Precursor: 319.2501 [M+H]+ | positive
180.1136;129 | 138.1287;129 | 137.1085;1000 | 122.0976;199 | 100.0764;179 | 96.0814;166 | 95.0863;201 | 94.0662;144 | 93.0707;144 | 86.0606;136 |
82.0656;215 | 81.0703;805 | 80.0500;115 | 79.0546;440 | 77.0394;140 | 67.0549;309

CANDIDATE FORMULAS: C18H30N4O (+2.7 ppm), C18H38S2 (+4.2 ppm), C11H27FN10 (+7.6 ppm); 8 CHNOPSFCl formulas within 10 ppm
FORMULA: C18H30N4O
PRECURSOR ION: C18H31N4O+
SMILES: Cn1nc(C)c(CCNC(=O)N2CCCC2C2CCCC2)c1C
INSTRUMENT: Bruker timsTOF Pro 2
COLLISION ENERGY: 60 eV
CCS: 175.3
